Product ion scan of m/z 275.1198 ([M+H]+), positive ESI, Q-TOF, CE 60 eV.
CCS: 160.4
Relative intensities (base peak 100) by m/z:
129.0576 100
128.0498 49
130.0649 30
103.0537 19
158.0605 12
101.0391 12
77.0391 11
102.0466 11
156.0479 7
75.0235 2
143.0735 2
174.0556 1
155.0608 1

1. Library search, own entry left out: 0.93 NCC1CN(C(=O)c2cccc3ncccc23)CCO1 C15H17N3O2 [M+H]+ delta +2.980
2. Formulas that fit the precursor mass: C8H15FN8S (+0.3 ppm), C7H17ClF2N6O (+1.8 ppm), C15H15FN2O2 (+2.8 ppm), C15H18N2OS (-5.3 ppm); 24 CHNOPSFCl formulas within 10 ppm
3. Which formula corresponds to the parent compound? C15H15FN2O2
4. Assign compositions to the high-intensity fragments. 158.0605 C10H8NO+, 130.0649 C9H8N+, 129.0576 C9H7N+, 128.0498 C9H6N+, 77.0391 C6H5+
5. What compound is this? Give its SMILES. O=C(c1cccc2ccncc12)N1CC(F)CC1CO
